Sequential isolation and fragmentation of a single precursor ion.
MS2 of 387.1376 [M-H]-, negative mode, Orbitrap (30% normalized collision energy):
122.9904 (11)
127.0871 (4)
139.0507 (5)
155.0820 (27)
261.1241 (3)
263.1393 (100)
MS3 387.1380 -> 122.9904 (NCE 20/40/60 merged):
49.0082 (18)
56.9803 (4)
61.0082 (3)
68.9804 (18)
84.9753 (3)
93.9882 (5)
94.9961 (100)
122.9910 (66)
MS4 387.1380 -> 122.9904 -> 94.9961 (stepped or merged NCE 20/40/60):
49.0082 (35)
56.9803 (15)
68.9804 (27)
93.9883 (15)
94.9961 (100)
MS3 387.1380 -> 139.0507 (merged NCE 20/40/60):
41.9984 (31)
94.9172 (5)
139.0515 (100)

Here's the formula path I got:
C20H23N2O4S- -(C14H20N2O3)-> C6H3OS- -(CO)-> C5H3S-
C20H23N2O4S- -(C14H16O2S)-> C6H7N2O2-
formula	C20H24N2O4S
smiles	COc1ccc(C(O)CNC(=O)C2CCCN2C(=O)Cc2cccs2)cc1
